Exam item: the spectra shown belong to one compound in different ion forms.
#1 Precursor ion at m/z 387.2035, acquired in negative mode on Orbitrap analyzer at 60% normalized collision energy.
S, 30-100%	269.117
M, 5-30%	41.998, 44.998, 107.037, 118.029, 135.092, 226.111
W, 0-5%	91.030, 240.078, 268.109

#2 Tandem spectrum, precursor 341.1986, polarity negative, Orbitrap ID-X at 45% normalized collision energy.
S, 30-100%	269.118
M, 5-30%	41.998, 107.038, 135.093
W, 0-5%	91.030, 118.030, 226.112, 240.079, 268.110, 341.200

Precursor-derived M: 342.2053 from 387.2035 as [M+HCOO]-, 342.2059 from 341.1986 as [M-H]-.
Formula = C19H26N4O2
Fragments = from the [M-H]- precursor, 269.118 C15H15N3O2-; 226.112 C14H14N2O-; 135.093 C8H11N2-; 107.038 C6H5NO-; 41.998 CNO-
Smiles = CN(C)CCOc1ccc(NC(=O)c2n[nH]c3c2CCCCC3)cc1
